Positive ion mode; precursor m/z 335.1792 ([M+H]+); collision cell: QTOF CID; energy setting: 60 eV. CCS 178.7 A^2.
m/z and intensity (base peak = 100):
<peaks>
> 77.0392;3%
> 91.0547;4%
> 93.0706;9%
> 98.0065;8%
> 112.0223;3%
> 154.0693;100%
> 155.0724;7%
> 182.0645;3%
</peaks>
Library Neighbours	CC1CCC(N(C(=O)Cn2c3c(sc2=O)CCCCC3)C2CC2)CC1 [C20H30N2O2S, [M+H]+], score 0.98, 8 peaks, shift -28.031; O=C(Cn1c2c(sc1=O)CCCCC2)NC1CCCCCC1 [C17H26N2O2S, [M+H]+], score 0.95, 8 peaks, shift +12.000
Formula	C18H26N2O2S
Fragments	154.0693 C8H12NS+; 98.0065 C4H4NS+; 93.0706 C7H9+; 91.0547 C7H7+; 77.0392 C6H5+
Groups	amide, thiazole
Smiles	CC(C1CC1)N(C(=O)Cn1c2c(sc1=O)CCCCC2)C1CC1
